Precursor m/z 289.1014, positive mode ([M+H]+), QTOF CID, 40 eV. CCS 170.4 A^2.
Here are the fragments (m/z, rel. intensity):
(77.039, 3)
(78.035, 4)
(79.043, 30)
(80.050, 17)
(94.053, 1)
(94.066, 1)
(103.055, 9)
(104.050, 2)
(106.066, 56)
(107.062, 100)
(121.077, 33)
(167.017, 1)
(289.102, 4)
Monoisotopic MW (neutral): 288.0932. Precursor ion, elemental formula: C15H17N2O2S+. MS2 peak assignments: 121.077 C7H9N2+; 106.066 C7H8N+; 79.043 C5H5N+. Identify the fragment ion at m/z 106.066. C7H8N+. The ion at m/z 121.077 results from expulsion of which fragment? C8H8O2S. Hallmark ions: 77.039 = phenyl. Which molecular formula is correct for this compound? C15H16N2O2S. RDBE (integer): 9. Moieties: sulfonamide; benzene ring; pyridine. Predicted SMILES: C=Cc1ccc(S(=O)(=O)NC(C)c2cccnc2)cc1.
